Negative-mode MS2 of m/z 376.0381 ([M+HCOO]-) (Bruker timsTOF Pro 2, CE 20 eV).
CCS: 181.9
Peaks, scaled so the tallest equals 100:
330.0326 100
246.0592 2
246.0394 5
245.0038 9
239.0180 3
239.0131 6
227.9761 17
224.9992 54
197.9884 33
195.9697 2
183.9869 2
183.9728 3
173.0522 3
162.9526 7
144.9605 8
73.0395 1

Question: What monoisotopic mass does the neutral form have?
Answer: 331.0403
Question: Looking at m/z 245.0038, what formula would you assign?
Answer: C11H3ClFN4-
Question: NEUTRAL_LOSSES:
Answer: CH2O2 (formic acid from the adduct) to 330.0326
Question: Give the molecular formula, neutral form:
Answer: C12H12Cl2FN5O
Question: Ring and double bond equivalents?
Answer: 8
Question: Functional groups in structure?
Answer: urea; benzene ring; aryl fluoride; aryl chloride
Question: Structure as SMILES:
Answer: CNC(=O)NCc1cn(Cc2cc(Cl)cc(Cl)c2F)nn1
